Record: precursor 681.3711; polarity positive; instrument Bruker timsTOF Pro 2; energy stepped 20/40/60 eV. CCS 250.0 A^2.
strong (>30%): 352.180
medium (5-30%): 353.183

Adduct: [2M+Na]+
Formula: C19H24FN3O
